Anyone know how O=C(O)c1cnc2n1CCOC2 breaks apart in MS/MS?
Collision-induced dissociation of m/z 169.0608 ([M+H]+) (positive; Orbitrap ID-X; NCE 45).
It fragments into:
strong (>30%): 81.0444 [C4H5N2+] 125.0344 [C5H5N2O2+] 139.0501 [C6H7N2O2+] 169.0608 [C7H9N2O3+]
medium (5-30%): 54.0336 66.0335 69.0444 [C3H5N2+] 93.0445 [C5H5N2+] 95.0601 [C5H7N2+] 121.0394 [C6H5N2O+] 125.0707 [C6H9N2O+]
weak (<5%): 42.0337 95.0238 [C4H3N2O+] 97.0394 [C4H5N2O+]
